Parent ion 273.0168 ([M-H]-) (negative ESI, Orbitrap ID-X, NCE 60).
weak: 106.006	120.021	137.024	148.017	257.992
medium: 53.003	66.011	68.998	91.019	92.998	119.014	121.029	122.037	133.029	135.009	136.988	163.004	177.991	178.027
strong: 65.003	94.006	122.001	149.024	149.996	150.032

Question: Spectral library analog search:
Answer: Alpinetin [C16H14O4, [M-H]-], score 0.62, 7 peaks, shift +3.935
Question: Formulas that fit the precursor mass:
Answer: C6H7F4N4O2P (-0.7 ppm), C11H11ClO6 (-1.2 ppm), C10H8F6S (-3.7 ppm); 28 CHNOPSFCl formulas within 5 ppm
Question: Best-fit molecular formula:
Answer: C11H11ClO6
Question: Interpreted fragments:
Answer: 150.032 C8H6O3-, 149.996 C7H2O4-, 149.024 C8H5O3-, 122.001 C6H2O3-, 121.029 C7H5O2-, 119.014 C7H3O2-, 66.011 C4H2O-, 65.003 C4HO-
Question: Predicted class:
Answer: Benzenoids > Benzene and substituted derivatives > Benzoic acids and derivatives
Question: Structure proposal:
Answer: COc1c(O)c(Cl)c2c(c1O)C(=O)OC(C)C2O
